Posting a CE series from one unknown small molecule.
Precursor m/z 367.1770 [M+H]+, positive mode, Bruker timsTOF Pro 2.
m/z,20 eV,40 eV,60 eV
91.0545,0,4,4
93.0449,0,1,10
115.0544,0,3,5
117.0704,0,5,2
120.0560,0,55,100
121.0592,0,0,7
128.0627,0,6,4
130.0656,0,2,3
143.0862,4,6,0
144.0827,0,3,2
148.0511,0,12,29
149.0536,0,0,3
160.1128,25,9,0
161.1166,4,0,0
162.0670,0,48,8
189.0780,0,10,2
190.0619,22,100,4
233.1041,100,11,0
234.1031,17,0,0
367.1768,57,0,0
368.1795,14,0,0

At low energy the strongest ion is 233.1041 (C11H13N4O2+), but at high energy 120.0560 (C6H6N3+) outgrows it.
Molecular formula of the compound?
C20H22N4O3
Any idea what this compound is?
2-methyl-4-[5-methyl-2-(1-methyl-1H-pyrazol-4-yl)-1,3-oxazole-4-carbonyl]-2-phenylmorpholine
Suggested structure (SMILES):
c1ccccc1C1(C)CN(C(=O)c2nc(-c3cnn(C)c3)oc2C)CCO1
